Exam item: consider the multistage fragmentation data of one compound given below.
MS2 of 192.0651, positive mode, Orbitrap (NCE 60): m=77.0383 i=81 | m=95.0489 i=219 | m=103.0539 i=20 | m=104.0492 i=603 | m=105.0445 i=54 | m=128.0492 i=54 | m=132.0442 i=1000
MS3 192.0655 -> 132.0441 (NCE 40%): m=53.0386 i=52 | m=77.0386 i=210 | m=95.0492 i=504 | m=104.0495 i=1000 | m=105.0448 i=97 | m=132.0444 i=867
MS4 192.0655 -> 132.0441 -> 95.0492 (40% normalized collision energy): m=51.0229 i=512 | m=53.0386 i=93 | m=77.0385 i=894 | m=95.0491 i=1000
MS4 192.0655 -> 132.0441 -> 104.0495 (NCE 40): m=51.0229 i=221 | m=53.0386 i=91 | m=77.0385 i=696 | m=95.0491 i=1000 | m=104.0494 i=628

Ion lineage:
C10H10NO3+ -(C2H4O2)-> C8H6NO+ -(CO)-> C7H6N+
Adduct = [M+H]+
Formula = C10H9NO3
Smiles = c12ccccc1C(CC(=O)O)NC2=O
